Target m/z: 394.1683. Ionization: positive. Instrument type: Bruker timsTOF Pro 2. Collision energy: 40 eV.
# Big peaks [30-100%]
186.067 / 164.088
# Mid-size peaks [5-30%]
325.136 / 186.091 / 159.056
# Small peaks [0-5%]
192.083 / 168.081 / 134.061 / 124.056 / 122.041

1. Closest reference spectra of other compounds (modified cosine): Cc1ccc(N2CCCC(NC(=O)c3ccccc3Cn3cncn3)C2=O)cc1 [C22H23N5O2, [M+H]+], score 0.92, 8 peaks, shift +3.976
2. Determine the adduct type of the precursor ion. [M+H]+
3. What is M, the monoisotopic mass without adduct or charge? 393.1601
4. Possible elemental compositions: C11H29FN5O5PS (-0.2 ppm), C12H29ClFN5O4S (-0.7 ppm), C21H20FN5O2 (+2.3 ppm); 102 CHNOPSFCl formulas within 10 ppm
5. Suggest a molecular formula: C21H20FN5O2
6. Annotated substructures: amide; lactam; benzene ring; aryl fluoride
7. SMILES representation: O=C(NC1CCCN(c2ccccc2F)C1=O)c1ccccc1Cn1cncn1
